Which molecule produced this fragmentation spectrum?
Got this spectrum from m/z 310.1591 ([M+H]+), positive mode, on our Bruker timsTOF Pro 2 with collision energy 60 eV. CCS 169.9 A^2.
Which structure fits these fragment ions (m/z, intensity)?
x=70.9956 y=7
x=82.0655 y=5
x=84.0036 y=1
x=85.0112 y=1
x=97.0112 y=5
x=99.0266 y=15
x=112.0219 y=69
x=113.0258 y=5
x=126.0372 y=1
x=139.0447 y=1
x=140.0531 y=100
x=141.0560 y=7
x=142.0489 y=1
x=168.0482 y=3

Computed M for [M+H]+: 310.1591 - 1.0073 = 309.1518
Mass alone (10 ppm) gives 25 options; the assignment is C15H23N3O2S, error +2.3 ppm, RDBE 6.
Reading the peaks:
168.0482 C8H10NOS+, loss of C7H14N2O
140.0531 C7H10NS+, loss of C8H14N2O2
112.0219 C5H6NS+, loss of C10H18N2O2
97.0112 C5H5S+, loss of C10H19N3O2
82.0655 C5H8N+, loss of C10H16N2O2S
The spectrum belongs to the C15H23N3O2S compound CCN1CCCN(C(=O)CCCc2csc(C)n2)CC1=O.
